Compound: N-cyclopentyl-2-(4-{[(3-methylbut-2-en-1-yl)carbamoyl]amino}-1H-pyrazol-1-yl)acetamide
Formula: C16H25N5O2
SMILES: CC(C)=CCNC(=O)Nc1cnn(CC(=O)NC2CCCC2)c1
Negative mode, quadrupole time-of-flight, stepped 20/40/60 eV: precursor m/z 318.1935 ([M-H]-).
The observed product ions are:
81.034 <75>
94.042 <29>
96.057 <136>
207.126 <999>
233.105 <293>
250.132 <58>
318.194 <375>
